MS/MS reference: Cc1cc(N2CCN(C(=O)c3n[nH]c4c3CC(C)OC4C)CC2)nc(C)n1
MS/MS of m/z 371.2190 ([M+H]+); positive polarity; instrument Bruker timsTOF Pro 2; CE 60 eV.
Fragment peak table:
Tall [over 30%]: 193.145 150.104 135.056
Medium [5 to 30%]: 204.114 179.082 136.088 123.092 109.077
CCS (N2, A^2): 200.9
